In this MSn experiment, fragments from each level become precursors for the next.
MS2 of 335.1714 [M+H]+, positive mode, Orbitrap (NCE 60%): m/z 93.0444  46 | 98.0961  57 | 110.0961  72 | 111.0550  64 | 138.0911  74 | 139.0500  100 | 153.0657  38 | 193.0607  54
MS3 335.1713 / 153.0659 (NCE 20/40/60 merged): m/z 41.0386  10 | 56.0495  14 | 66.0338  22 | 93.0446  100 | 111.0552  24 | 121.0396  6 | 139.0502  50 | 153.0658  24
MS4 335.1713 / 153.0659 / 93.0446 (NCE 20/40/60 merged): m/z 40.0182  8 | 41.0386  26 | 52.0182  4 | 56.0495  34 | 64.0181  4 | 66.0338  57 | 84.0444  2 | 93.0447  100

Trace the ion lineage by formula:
C16H23N4O4+, minus C9H14N2O2 gives C7H9N2O2+, minus C2H4O2 gives C5H5N2+
1. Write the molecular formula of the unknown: C16H22N4O4
2. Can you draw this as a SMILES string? n1c(NC(=O)CNC2(C(N)=O)CCCCC2)cccc1C(=O)OC
